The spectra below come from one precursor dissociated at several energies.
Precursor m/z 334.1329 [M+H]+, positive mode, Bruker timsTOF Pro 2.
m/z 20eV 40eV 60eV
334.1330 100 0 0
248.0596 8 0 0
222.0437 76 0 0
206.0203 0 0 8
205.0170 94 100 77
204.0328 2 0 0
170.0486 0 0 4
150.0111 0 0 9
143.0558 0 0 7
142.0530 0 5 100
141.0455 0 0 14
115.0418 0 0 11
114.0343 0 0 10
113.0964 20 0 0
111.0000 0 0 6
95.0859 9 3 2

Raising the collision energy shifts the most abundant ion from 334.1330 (C17H21ClN3O2+) to 142.0530 (C9H6N2+).
{"formula": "C17H20ClN3O2", "smiles": "CC(NC(=O)c1ccn(-c2ccc(Cl)cc2)n1)C1CCOCC1"}
